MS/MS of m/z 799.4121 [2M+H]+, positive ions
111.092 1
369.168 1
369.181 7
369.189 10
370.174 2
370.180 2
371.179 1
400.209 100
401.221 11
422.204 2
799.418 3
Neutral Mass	399.2019
Formula	C19H25N7O3
Fragments	400.209 C19H26N7O3+
Smiles	c1(=O)n(C)c(NCC2CC(=O)N(C)C2c2c(C)nn(C)c2C)c(C#N)c(=O)n1C
Instrument	Bruker timsTOF Pro 2
Collision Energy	20 eV
Ccs	267.1
